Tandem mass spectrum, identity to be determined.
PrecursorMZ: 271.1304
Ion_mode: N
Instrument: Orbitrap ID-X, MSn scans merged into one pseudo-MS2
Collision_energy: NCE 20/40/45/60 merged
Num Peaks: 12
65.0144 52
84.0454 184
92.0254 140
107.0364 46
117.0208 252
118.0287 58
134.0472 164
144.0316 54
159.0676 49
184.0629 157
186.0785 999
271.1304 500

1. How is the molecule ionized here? [M-H]-
2. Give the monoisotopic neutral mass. 272.1386
3. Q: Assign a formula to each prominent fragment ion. 186.0785 C9H8N5-; 184.0629 C9H6N5-; 159.0676 C8H7N4-; 144.0316 C6H2N5-; 134.0472 C5H4N5-; 118.0287 C5H2N4-; 117.0208 C5HN4-; 84.0454 C4H6NO-
4. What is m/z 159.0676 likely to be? C8H7N4-
5. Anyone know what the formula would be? C13H16N6O
6. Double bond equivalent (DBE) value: 9
7. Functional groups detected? lactam; pyrrolidine; imidazole; pyrimidine
8. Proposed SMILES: O=C1CCCN1C1CCN(c2ncnc3nc[nH]c23)C1
